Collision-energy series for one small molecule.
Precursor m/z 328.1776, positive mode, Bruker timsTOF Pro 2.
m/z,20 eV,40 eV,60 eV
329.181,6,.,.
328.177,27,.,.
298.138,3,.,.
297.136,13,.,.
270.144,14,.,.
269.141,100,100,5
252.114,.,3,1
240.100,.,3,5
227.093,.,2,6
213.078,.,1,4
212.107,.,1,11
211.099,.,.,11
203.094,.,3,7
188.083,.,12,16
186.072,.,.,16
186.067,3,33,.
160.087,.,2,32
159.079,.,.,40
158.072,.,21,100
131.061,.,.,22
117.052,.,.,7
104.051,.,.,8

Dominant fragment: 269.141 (C15H17N4O+) at low energy, 158.072 (C9H8N3+) at high energy.
Question: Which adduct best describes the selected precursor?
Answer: [M+H]+
Question: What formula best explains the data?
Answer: C17H21N5O2
Question: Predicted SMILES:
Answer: CNC(=O)C1(NC(=O)c2cncc(-c3cnn(C)c3)c2)CCCC1
Question: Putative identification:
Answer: 5-(1-methyl-1H-pyrazol-4-yl)-N-[1-(methylcarbamoyl)cyclopentyl]pyridine-3-carboxamide
